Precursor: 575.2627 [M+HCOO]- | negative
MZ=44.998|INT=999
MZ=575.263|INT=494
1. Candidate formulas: C30H30N10 (-1.9 ppm), C19H41ClFN8O4P (-3.0 ppm), C18H36F2N8O8 (+3.9 ppm); 139 CHNOPSFCl formulas within 5 ppm
2. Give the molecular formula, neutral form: C30H30N10
3. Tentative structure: c1ccc(Cn2cc(CN(Cc3cn(Cc4ccccc4)nn3)Cc3cn(Cc4ccccc4)nn3)nn2)cc1
4. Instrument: Orbitrap ID-X
5. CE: merged NCE 15/20/60
